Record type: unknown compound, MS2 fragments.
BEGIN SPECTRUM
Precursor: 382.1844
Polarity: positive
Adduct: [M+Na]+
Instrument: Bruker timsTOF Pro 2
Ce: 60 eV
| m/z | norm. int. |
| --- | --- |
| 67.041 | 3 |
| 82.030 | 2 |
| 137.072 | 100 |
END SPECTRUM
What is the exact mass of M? 359.1957
What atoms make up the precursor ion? C18H25N5NaO3+
Annotate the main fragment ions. 137.072 C7H9N2O+; 67.041 C4H5N+
Propose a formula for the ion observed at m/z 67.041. C4H5N+
Which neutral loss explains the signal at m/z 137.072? C11H16N3NaO2
Molecular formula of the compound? C18H25N5O3
RDBE: 9
Which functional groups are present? amide, piperidine, pyrazole
Resolved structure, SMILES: CCc1nn(C)cc1C(=O)N1CCCCC1c1nnc(C2CCCO2)o1
